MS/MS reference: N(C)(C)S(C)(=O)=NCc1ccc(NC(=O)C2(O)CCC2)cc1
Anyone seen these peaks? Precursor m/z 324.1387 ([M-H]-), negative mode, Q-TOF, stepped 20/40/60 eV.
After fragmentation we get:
(69.0351,3) C4H5O-
(75.9867,2) CH2NOS-
(78.0028,21) CH4NOS-
(97.0298,100) C5H5O2-
(121.0435,57) C3H9N2OS-
(265.0655,5) C12H13N2O3S-
(296.1077,8) C13H18N3O3S-
(324.1395,17) C15H22N3O3S-
